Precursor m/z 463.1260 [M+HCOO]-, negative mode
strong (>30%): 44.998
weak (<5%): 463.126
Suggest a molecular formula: C17H21F3N4O3S. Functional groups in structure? sulfonamide; benzene ring; piperidine; trifluoromethyl. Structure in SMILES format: Cn1c(C2CCN(S(C)(=O)=O)CC2)nn(Cc2cccc(C(F)(F)F)c2)c1=O. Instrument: Orbitrap ID-X. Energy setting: NCE 15.
